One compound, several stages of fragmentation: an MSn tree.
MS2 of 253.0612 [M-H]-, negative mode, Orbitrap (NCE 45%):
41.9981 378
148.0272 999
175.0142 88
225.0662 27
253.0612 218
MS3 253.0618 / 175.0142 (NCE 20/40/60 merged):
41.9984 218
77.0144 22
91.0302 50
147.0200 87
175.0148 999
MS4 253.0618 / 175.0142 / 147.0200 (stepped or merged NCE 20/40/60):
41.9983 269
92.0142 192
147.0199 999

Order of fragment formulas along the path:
C14H9N2O3-, minus C6H6 gives C8H3N2O3-, minus CO gives C7H3N2O2-
FORMULA: C14H10N2O3
SMILES: O=C(Nc1ccc2oc(=O)[nH]c2c1)c1ccccc1
